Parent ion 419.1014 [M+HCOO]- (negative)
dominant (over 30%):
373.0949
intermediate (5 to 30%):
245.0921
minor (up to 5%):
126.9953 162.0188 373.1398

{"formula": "C19H19ClN2O4", "precursor_ion": "C20H20ClN2O6-", "fragments": "373.0949 C19H18ClN2O4-, 245.0921 C13H13N2O3-", "rdbe": "11", "smiles": "c1cccc(OC2CCN(C(=O)Nc3cccc(C(=O)O)c3)CC2)c1Cl", "instrument": "Orbitrap ID-X", "collision_energy": "NCE 15%"}
